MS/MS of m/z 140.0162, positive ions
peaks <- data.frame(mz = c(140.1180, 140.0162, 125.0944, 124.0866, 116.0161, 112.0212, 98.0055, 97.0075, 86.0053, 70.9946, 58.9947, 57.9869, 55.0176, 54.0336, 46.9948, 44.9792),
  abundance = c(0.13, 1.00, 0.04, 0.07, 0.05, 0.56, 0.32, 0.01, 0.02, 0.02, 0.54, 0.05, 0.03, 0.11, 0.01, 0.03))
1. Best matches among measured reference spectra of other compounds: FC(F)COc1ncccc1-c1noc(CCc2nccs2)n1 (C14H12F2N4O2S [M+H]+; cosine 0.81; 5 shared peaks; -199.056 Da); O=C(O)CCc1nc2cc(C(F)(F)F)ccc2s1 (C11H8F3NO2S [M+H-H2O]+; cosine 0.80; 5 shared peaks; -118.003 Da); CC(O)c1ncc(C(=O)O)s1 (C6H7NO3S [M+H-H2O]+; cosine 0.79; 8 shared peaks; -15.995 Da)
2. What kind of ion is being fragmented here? [M+H-H2O]+
3. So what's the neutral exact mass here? 157.0197
4. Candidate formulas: C6H7NO2S (-1.7 ppm), C4HF2N5 (-3.3 ppm)
5. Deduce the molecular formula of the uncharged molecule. C6H7NO2S
6. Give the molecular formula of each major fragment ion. 112.0212 C5H6NS+; 98.0055 C4H4NS+
7. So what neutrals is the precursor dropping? CO (carbon monoxide) to 112.0212
8. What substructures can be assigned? carboxylic acid, thiazole
9. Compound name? 3-(2-Thiazolyl)propionic acid
10. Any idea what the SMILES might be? O=C(O)CCc1nccs1
11. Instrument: Orbitrap ID-X
12. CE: merged NCE 20/45/60
